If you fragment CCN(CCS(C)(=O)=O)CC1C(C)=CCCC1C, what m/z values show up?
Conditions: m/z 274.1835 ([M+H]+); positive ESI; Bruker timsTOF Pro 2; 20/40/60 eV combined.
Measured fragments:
+++ (over 30%) | 81.070 [C6H9+] 274.184 [C14H28NO2S+]
++ (5 to 30%) | 79.055 [C6H7+] 95.086 [C7H11+] 123.117 [C9H15+] 152.074 [C5H14NO2S+] 164.074 [C6H14NO2S+] 180.175 [C12H22N+]
+ (up to 5%) | 67.055 [C5H7+] 72.081 [C4H10N+] 77.039 93.070 [C7H9+]
Ion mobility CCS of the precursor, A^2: 164.5
